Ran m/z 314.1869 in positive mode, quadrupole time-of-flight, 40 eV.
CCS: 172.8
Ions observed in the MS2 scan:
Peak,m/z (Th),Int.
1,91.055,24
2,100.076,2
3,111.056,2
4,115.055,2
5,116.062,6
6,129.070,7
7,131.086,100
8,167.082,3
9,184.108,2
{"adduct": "[M+H]+", "neutral_mass": "313.1790", "diagnostic_ions": "91.055 = benzyl/tropylium", "formula": "C18H23N3O2", "groups": "secondary amine; benzene ring", "smiles": "Cc1noc(C2CCC(CNC3CCc4ccccc4C3)O2)n1", "name": "N-{[(2R,5S)-5-(3-methyl-1,2,4-oxadiazol-5-yl)oxolan-2-yl]methyl}-1,2,3,4-tetrahydronaphthalen-2-amine"}
